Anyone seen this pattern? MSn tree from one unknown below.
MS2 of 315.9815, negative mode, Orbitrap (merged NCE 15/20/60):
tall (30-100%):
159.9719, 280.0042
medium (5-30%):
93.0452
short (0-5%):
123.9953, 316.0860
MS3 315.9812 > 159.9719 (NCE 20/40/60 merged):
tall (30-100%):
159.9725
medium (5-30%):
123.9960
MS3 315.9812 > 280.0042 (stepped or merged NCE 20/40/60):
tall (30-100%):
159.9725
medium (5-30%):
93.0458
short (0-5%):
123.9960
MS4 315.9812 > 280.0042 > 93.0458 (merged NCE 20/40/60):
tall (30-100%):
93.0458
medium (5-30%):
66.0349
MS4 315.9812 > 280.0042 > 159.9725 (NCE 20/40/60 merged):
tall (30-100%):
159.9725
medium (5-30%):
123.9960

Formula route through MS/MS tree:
C12H9Cl3N3O- -(C6H5ClN2O)-> C6H4Cl2N-
C12H9Cl3N3O- -(ClH)-> C12H8Cl2N3O- -(C7H3Cl2NO)-> C5H5N2-
C12H9Cl3N3O- -(ClH)-> C12H8Cl2N3O- -(C6H4N2O)-> C6H4Cl2N-
Adduct	[M+Cl]-
Formula	C12H9Cl2N3O
Smiles	O=C(Nc1cccnc1)Nc1cc(Cl)ccc1Cl
